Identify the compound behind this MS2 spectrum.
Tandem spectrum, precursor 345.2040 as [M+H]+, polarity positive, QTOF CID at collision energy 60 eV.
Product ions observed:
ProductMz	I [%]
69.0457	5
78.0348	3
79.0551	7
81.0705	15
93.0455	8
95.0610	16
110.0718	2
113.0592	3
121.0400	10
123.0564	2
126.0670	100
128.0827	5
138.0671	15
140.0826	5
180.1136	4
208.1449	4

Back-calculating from [M+H]+, 345.2040 - 1.0073 yields a neutral mass of 344.1967 Da.
Tolerance 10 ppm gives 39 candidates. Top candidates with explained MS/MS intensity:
C14H25FN6O3 -1.4 ppm, 100%
C17H24N6O2 +1.9 ppm, 100%
C15H29N4O3P -2.9 ppm, 100%
C14H28N6O2S -7.9 ppm, 100%
Tie-break: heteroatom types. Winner C17H24N6O2 (+1.9 ppm, RDBE 9); runner-up C14H25FN6O3 needs more element kinds.
Assign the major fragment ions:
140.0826 C6H10N3O+, loss of C11H15N3O
138.0671 C6H8N3O+, loss of C11H17N3O
128.0827 C5H10N3O+, loss of C12H15N3O
126.0670 C5H8N3O+, loss of C12H17N3O
121.0400 C6H5N2O+, loss of C11H20N4O
95.0610 C5H7N2+, loss of C12H18N4O2
93.0455 C5H5N2+, loss of C12H20N4O2
81.0705 C6H9+, loss of C11H16N6O2
79.0551 C6H7+, loss of C11H18N6O2
Likely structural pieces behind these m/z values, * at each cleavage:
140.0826 *C(*)Cc1nn(C)c(=O)n1C
138.0671 *NC(=O)c1cnnc(C)c1
128.0827 *Cc1nn(C)c(=O)n1C
126.0670 *Cc1nn(C)c(=O)n1C
Formula C17H24N6O2 - structure Cc1cc(C(=O)NC2CCCCC2Cc2nn(C)c(=O)n2C)cnn1.
